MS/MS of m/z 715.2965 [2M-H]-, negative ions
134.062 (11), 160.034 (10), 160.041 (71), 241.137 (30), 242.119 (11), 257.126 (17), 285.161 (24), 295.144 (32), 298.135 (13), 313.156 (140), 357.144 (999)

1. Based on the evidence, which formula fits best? C19H22N2O5
2. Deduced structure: CC1Oc2c(cccc2C(=O)N2C(C(=O)O)CC3CCCCC32)NC1=O
3. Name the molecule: 1-(2-methyl-3-oxo-3,4-dihydro-2H-1,4-benzoxazine-8-carbonyl)-octahydro-1H-indole-2-carboxylic acid
4. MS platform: Bruker timsTOF Pro 2
5. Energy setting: 20/40/60 eV combined
6. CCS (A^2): 255.9
